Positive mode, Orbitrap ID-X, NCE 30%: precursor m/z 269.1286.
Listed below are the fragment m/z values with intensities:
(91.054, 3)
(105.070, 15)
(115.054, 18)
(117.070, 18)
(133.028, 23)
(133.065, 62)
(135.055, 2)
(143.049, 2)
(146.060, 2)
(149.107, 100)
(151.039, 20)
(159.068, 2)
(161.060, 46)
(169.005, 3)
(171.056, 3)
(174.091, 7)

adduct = [M+H]+
candidate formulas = C16H16N2O2 (+0.5 ppm), C9H16N8S (-2.0 ppm), C10H22Cl2N4 (-3.1 ppm); 10 CHNOPSFCl formulas within 5 ppm
formula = C16H16N2O2
fragments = 174.091 C11H12NO+; 161.060 C10H9O2+; 133.065 C9H9O+; 133.028 C8H5O2+; 117.070 C9H9+; 115.054 C9H7+; 105.070 C8H9+; 91.054 C7H7+
smiles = CN(C(=O)c1ccccc1OC1CC1)c1ccccn1
